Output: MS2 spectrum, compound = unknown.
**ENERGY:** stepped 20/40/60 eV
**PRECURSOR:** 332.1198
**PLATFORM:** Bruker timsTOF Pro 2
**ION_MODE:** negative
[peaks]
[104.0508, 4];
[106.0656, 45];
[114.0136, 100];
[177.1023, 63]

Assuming [M-H]-, what neutral mass results? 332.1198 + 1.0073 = 333.1271 Da.
Got 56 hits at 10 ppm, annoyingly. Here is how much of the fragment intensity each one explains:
C12H18ClF2N7 -2.9 ppm, 100%
C15H19N5O2S +3.4 ppm, 100%
C17H17F2N3O2 -5.4 ppm, 100%
Product-ion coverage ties C15H19N5O2S with C12H18ClF2N7; formula assigned as C15H19N5O2S (+3.4 ppm, RDBE 9).
Fragment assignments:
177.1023 C10H13N2O-, loss of C5H5N3OS
114.0136 C3H4N3S-, loss of C12H14N2O2
106.0656 C7H8N-, loss of C8H10N4O2S
104.0508 C7H6N-, loss of C8H12N4O2S
Portions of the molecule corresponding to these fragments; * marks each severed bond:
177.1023 *N(C)CC(=O)Nc1ccc(C)cc1
114.0136 *Sc1nncn1C
106.0656 *Nc1ccc(C)cc1
104.0508 *Nc1ccc(C)cc1
Hence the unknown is Cc1ccc(NC(=O)CN(C)C(=O)CSc2nncn2C)cc1, corresponding to C15H19N5O2S.
